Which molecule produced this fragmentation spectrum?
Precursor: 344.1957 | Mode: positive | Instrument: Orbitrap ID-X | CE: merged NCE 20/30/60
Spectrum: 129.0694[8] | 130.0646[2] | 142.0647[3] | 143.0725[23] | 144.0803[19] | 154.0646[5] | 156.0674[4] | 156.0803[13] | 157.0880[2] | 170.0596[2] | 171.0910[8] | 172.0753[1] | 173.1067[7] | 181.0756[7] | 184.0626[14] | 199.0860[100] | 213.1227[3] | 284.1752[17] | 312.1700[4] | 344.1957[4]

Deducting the [M+H]+ adduct from the precursor gives 344.1957 - 1.0073 = 343.1884 Da.
Note: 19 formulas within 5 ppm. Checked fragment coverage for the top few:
C9H23F2N9O3 -2.2 ppm, 75%
C19H25N3O3 -3.4 ppm, 100%
C10H27FN7O3P -3.7 ppm, 68%
C15H21N9O +4.4 ppm, 90%
m/z 312.1700: C18H22N3O2+ (C19H25N3O3); unassigned (C15H21N9O).
The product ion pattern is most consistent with C19H25N3O3 (mass error -3.4 ppm, RDBE 9).
With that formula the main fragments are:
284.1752 C17H22N3O+, loss of C2H4O2
199.0860 C12H11N2O+, loss of C7H15NO2
184.0626 C11H8N2O+, loss of C8H18NO2
144.0803 C10H10N+, loss of C9H16N2O3
143.0725 C10H9N+, loss of C9H17N2O3
Substructures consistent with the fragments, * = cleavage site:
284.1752 *C(CC(C)C)NC(=O)N1CCc2c([nH]c3ccccc23)C1
199.0860 *C(=O)N1CCc2c([nH]c3ccccc23)C1
Class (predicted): Carboxylic acids and derivatives
Everything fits COC(=O)C(CC(C)C)NC(=O)N1CCc2c([nH]c3ccccc23)C1, a C19H25N3O3 molecule.
